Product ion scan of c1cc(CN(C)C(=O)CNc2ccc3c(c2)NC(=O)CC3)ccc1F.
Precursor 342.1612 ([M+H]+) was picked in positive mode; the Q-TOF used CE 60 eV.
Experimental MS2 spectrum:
(83.029 0.148)
(91.054 0.079)
(104.050 0.078)
(109.045 1.000)
(117.058 0.067)
(118.066 0.224)
(119.073 0.241)
(121.077 0.085)
(133.076 0.090)
(146.060 0.076)
(147.068 0.156)
(175.087 0.600)
Ion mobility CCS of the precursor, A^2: 185.0
